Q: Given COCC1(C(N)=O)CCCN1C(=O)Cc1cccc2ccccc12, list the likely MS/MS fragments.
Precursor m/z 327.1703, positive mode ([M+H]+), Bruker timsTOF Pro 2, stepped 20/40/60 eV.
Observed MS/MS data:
> 30 % at m/z 114.0921 [C6H12NO+].
5–30 % at m/z 82.0659 [C5H8N+]; 141.0705 [C11H9+]; 282.1487 [C18H20NO2+]; 295.1441 [C18H19N2O2+].
≤ 5 % at m/z 85.0656 [C5H9O+]; 115.0553; 310.1440 [C19H20NO3+].
